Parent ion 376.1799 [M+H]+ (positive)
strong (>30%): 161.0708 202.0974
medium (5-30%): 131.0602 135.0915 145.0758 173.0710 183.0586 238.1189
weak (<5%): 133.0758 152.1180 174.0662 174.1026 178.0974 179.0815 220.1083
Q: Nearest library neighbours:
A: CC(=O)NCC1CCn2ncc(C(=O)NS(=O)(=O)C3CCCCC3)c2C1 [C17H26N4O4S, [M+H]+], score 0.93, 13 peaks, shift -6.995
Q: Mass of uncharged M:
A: 375.1729
Q: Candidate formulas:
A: C18H25N5O2S (-0.7 ppm), C11H28ClFN7O2P (+3.1 ppm), C13H28F3N5S2 (-3.2 ppm); 32 CHNOPSFCl formulas within 5 ppm
Q: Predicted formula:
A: C18H25N5O2S
Q: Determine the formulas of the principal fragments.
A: 220.1083 C11H14N3O2+, 202.0974 C11H12N3O+, 183.0586 C8H11N2OS+, 173.0710 C10H9N2O+, 161.0708 C9H9N2O+, 145.0758 C9H9N2+, 135.0915 C8H11N2+, 131.0602 C8H7N2+
Q: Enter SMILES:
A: C(C)(C)(C)c1cnc(NC(=O)c2cnn3c2CC(CNC(C)=O)CC3)s1
Q: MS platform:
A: Orbitrap ID-X
Q: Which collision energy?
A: 60% (normalized)
